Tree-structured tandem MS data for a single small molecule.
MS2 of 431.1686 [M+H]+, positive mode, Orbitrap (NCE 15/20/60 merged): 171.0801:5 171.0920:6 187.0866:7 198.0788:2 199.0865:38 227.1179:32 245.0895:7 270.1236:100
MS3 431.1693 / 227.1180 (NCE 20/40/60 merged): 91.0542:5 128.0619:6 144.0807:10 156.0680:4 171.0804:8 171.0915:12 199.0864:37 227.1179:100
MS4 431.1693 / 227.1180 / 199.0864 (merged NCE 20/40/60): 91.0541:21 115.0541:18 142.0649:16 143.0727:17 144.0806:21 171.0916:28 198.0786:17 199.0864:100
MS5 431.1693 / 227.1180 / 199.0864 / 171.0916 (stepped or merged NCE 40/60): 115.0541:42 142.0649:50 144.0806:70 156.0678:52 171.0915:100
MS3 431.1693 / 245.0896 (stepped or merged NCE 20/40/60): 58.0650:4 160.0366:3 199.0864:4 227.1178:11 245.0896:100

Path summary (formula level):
C22H22F3N4O2+, minus C8H7F3N2O gives C14H15N2O+, minus C2H4 gives C12H11N2O+, minus CO gives C11H11N2+
C22H22F3N4O2+, minus C11H10N2O gives C11H12F3N2O+
What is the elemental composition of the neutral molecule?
C22H21F3N4O2
Molecular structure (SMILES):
Cc1ccc(-c2ccc(=O)n(CCCNC(=O)Nc3cccc(C(F)(F)F)c3)n2)cc1
